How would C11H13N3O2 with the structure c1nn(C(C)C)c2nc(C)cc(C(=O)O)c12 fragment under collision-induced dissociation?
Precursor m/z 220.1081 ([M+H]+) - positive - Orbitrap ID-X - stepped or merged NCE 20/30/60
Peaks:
+++ (over 30%): 178.0610,220.1080
++ (5 to 30%): 94.0648,67.0539,122.0598,53.0383,91.0287
+ (up to 5%): 150.0661,65.0383,79.0539,106.0648,132.0554
